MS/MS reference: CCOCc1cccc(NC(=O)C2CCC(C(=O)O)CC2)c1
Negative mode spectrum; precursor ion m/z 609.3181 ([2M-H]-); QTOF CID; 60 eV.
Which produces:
peak_mz: 109.0650,150.0923,153.0558,260.1650,286.1439,304.1547
rel. int.: 0.02,0.38,0.39,0.22,1.00,0.19
ion: C7H9O-,C9H12NO-,C8H9O3-,C16H22NO2-,C17H20NO3-,C17H22NO4-
CCS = 274.4
